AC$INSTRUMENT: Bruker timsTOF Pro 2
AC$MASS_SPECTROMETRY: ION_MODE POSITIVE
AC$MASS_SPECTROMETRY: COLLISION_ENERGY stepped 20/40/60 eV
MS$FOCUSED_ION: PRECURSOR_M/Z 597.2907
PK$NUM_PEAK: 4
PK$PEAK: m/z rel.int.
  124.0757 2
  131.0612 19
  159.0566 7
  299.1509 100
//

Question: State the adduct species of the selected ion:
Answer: [2M+H]+
Question: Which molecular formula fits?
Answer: C16H18N4O2
Question: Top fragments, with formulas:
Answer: 299.1509 C16H19N4O2+; 159.0566 C9H7N2O+; 131.0612 C8H7N2+
Question: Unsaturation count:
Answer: 10
Question: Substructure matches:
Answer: amide, pyridine
Question: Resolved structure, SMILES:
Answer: Cc1noc(C)c1CCNC(=O)Cc1c[nH]c2ncccc12
